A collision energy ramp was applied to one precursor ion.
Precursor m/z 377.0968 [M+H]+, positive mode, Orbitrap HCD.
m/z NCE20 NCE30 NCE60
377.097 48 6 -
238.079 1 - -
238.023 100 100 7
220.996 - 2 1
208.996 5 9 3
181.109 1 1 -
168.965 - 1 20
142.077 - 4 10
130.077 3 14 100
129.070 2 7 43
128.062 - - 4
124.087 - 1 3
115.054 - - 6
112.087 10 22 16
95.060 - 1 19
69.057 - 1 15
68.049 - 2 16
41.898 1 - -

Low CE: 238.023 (C11H13BrN+) most intense. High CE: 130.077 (C10H10+) most intense.
Interpreted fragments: 238.023 C11H13BrN+; 168.965 C7H6Br+; 130.077 C10H10+; 129.070 C10H9+; 112.087 C5H10N3+; 95.060 C5H7N2+; 69.057 C4H7N+; 68.049 C4H6N+. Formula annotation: C17H21BrN4O. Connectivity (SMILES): Cc1n[nH]c(C)c1NC(=O)CN1CCCC1c1cccc(Br)c1.
